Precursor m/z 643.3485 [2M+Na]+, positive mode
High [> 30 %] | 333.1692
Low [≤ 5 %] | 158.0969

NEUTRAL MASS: 310.1794
FORMULA: C18H22N4O
SMILES: CC(C)(NC(=O)C1C2CCCC21)c1cn(-c2ccccc2)nn1
NAME: N-[2-(1-phenyl-1H-1,2,3-triazol-4-yl)propan-2-yl]bicyclo[3.1.0]hexane-6-carboxamide
INSTRUMENT: Bruker timsTOF Pro 2
COLLISION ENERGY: 20/40/60 eV combined
CCS: 264.7
